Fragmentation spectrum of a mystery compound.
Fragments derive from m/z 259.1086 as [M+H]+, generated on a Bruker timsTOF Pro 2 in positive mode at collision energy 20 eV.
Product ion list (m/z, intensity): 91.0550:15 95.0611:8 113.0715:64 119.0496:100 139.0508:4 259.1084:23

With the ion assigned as [M+H]+, the free molecule has mass 259.1086 - 1.0073 = 258.1013.
Within 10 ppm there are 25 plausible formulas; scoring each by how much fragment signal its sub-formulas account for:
C11H15FN2O4 -1.0 ppm, 100%
C14H14N2O3 +3.4 ppm, 100%
C8H15N6O2P +7.4 ppm, 100%
Result: C14H14N2O3 (+3.4 ppm, RDBE 9). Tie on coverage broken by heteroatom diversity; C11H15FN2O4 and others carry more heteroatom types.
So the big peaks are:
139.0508 C6H7N2O2+, loss of C8H8O
119.0496 C8H7O+, loss of C6H8N2O2
113.0715 C5H9N2O+, loss of C9H6O2
95.0611 C5H7N2+, loss of C9H8O3
91.0550 C7H7+, loss of C7H8N2O3; benzyl/tropylium
Assign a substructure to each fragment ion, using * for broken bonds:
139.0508 *C(=O)N1CC(O)(CC#N)C1
119.0496 *C1Cc2ccccc2O1
113.0715 *N1CC(O)(CC#N)C1
95.0611 *N1CC(*)(CC#N)C1
Here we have 2-[1-(2,3-dihydro-1-benzofuran-2-carbonyl)-3-hydroxyazetidin-3-yl]acetonitrile, C14H14N2O3, whose SMILES is N#CCC1(O)CN(C(=O)C2Cc3ccccc3O2)C1.
